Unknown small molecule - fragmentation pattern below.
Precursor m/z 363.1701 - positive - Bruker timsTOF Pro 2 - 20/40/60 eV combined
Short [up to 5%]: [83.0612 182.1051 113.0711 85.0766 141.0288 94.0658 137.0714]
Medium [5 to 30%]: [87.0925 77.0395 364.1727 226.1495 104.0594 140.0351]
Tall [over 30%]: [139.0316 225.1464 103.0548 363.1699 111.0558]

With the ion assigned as [M+H]+, the free molecule has mass 363.1701 - 1.0073 = 362.1628.
75 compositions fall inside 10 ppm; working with C17H23ClN6O (+1.8 ppm; RDBE 9).
Observed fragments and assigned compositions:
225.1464 C9H17N6O+, loss of C8H7Cl
139.0316 C8H8Cl+, loss of C9H16N6O
111.0558 C5H7N2O+, loss of C12H17ClN4
103.0548 C8H7+, loss of C9H17ClN6O
87.0925 C4H11N2+, loss of C13H13ClN4O
83.0612 C4H7N2+, loss of C13H17ClN4O
77.0395 C6H5+, loss of C11H19ClN6O; phenyl
Substructure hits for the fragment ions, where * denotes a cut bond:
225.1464 *N1CCN(C(=O)c2cn(CCN)nn2)CC1
139.0316 *C(C)c1ccccc1Cl
111.0558 *C(=O)N1CCN(*)CC1
103.0548 *c1ccccc1C(*)C
It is 2-(4-{4-[1-(2-chlorophenyl)ethyl]piperazine-1-carbonyl}-1H-1,2,3-triazol-1-yl)ethan-1-amine, C17H23ClN6O; SMILES string CC(c1ccccc1Cl)N1CCN(C(=O)c2cn(CCN)nn2)CC1.
